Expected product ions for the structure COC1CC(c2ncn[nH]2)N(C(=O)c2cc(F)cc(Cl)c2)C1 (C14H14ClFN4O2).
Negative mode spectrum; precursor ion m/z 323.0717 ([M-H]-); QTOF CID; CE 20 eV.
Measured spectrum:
"mz","RA","ion"
"106.0414","0.124","C5H4N3-"
"150.0675","0.084","C7H8N3O-"
"153.9869","0.183","C7H2ClFN-"
"171.9975","0.301","C7H4ClFNO-"
"291.0455","1.000","C13H9ClFN4O-"
"323.0717","0.931","C14H13ClFN4O2-"
CCS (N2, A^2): 178.6
